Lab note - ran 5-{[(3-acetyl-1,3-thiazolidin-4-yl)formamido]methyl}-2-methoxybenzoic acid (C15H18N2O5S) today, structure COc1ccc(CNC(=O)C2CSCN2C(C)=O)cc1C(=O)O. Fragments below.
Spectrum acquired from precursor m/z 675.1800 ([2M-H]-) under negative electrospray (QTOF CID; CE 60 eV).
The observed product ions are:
Major, > 30 %: 222.059 [C11H12NO2S-] 205.098 [C11H13N2O2-] | Moderate, 5–30 %: 251.086 [C12H15N2O2S-] 247.109 [C13H15N2O3-] 217.098 [C12H13N2O2-] 178.086 [C10H12NO2-] | Minor, ≤ 5 %: 191.082 [C10H11N2O2-] 179.054 84.045 [C4H6NO-]
Collision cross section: 257.4
